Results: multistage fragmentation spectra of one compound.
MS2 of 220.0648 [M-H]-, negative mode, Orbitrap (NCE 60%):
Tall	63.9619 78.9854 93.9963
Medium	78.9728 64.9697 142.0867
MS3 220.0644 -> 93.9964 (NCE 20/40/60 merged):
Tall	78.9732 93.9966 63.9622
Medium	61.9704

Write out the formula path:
C8H14NO4S- -(C7H10O2)-> CH4NO2S-
{"formula": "C8H15NO4S", "smiles": "CS(=O)(=O)N1CCC(CC(=O)O)CC1"}
